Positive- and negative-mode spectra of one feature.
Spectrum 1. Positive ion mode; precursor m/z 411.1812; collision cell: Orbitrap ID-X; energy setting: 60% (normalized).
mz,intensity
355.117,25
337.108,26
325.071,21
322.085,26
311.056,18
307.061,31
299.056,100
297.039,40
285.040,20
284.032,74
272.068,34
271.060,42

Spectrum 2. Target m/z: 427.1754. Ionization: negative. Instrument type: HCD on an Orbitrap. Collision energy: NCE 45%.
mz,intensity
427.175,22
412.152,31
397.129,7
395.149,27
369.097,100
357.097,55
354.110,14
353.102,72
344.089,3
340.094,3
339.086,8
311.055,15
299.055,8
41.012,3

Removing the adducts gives 428.1845 from 411.1812 as [M+H-H2O]+; 428.1827 from 427.1754 as [M-H]-.
- Which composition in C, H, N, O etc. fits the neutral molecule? C24H28O7
- Annotate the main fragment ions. from the [M-H]- precursor, 412.152 C23H24O7-, 395.149 C23H23O6-, 357.097 C19H17O7-, 353.102 C20H17O6-, 311.055 C17H11O6-
- State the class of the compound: Organoheterocyclic compounds / Benzopyrans
- Which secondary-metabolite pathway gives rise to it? Shikimates and Phenylpropanoids > Xanthones > Plant xanthones
- Canonical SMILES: COc1c(O)cc2oc3cc(O)c(CCC(C)(C)O)c(O)c3c(=O)c2c1CC=C(C)C
- Common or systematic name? Cratoxylone
